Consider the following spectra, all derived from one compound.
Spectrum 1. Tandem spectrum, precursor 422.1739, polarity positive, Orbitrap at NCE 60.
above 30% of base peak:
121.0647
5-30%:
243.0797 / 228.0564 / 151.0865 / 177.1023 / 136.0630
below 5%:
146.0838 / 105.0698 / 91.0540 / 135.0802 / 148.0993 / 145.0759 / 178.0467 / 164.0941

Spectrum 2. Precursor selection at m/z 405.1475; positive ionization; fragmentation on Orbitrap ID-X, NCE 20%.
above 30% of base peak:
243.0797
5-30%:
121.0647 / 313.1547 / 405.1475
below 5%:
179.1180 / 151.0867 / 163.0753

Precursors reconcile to 404.1401 from 422.1739 as [M+NH4]+, 404.1402 from 405.1475 as [M+H]+.
{"formula": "C20H24N2O5S", "fragments": "from the [M+H]+ precursor, 313.1547 C18H21N2O3+; 243.0797 C10H15N2O3S+; 121.0647 C8H9O+", "smiles": "COc1ccc(CCC(=O)Nc2cc(N3CCCS3(=O)=O)ccc2OC)cc1"}
